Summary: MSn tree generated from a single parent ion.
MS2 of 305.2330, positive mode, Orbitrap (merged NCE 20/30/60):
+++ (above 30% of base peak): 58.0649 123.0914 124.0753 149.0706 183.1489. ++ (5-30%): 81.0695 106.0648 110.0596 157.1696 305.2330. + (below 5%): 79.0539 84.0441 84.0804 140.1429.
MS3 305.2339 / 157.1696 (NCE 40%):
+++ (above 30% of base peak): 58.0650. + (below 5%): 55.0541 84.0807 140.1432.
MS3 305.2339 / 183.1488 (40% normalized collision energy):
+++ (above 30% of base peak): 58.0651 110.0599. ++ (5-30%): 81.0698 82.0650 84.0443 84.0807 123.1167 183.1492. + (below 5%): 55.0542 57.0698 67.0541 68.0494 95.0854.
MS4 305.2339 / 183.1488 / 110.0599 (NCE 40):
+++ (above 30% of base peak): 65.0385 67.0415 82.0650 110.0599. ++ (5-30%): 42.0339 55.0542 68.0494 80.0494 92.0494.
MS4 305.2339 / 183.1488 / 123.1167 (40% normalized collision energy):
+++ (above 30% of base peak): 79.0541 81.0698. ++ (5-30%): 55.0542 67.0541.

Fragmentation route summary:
C17H29N4O+, minus C8H8N2O gives C9H21N2+
C17H29N4O+, minus C7H10N2 gives C10H19N2O+, minus C4H11N gives C6H8NO+
C17H29N4O+, minus C7H10N2 gives C10H19N2O+, minus CH4N2O gives C9H15+
Q: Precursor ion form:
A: [M+H]+
Q: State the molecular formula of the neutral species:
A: C17H28N4O
Q: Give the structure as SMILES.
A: Cc1cccnc1CNC(=O)NC1CC(C)(C)NC(C)(C)C1
